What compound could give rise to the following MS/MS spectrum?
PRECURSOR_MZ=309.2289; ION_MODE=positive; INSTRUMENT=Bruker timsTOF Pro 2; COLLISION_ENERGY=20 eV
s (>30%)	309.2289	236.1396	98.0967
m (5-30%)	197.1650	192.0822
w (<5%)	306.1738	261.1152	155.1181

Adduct [M+H]+ -> M = 309.2289 - 1.0073 = 308.2216 Da
10 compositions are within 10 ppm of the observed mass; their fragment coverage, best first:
C16H28N4O2 +1.3 ppm, 83%
C9H28N10S -0.9 ppm, 67%
C11H29ClN8 +4.1 ppm, 67%
C9H25FN10O +6.3 ppm, 32%
Record: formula C16H28N4O2; mass accuracy +1.3 ppm; RDBE 5; chosen by fragment support.
The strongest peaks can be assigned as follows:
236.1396 C12H18N3O2+, loss of C4H11N
197.1650 C11H21N2O+, loss of C5H8N2O
98.0967 C6H12N+, loss of C10H17N3O2
The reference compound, Cc1cc(CNC(=O)N2CCC(CN(C)C(C)C)CC2)on1, has the formula C16H28N4O2.
